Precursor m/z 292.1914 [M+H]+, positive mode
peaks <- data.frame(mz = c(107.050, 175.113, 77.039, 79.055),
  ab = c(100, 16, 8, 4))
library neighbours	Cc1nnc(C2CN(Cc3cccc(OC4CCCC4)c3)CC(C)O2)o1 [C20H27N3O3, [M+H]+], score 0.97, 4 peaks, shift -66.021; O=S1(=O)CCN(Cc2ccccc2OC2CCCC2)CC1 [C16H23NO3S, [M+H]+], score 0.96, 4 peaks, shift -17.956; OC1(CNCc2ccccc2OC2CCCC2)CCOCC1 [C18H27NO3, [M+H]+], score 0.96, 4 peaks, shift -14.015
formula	C17H25NO3
fragments	175.113 C12H15O+, 107.050 C7H7O+, 79.055 C6H7+, 77.039 C6H5+
smiles	O(c1cccc(CN2CC(O)CC2CO)c1)C1CCCC1
name	(3R,5S)-1-{[3-(cyclopentyloxy)phenyl]methyl}-5-(hydroxymethyl)pyrrolidin-3-ol
instrument	Bruker timsTOF Pro 2
collision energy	40 eV
ccs	176.3
